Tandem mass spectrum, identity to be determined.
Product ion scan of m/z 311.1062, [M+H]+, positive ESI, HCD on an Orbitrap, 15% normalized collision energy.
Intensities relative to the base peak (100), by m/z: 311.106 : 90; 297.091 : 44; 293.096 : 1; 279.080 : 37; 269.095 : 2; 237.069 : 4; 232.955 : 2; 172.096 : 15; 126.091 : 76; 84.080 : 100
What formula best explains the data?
C14H18N2O4S
Give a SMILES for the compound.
COC(=O)c1csc(NC(=O)C2(C)CCN(C(C)=O)C2)c1
